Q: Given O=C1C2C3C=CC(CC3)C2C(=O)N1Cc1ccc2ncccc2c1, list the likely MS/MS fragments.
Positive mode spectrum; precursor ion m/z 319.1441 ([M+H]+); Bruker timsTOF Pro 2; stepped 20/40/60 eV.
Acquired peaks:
142.0659	8
143.0737	10
157.0766	11
183.0923	7
211.0870	7
239.0823	99
291.1130	10
319.1444	100
Ion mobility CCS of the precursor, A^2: 178.1
